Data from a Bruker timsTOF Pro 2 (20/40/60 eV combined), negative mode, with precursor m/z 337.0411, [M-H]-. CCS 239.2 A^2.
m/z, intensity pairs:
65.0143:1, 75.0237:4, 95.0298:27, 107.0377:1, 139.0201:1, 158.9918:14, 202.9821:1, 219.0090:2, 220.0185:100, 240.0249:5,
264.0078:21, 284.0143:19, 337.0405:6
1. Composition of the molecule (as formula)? C13H11FN4O4S
2. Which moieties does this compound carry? carboxylic acid, aniline nitrogen, nitrile, sulfonamide, benzene ring, pyrazole, aryl fluoride
3. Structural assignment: C(C#N)Cn1ccc(NS(=O)(=O)c2ccc(C(=O)O)cc2F)n1
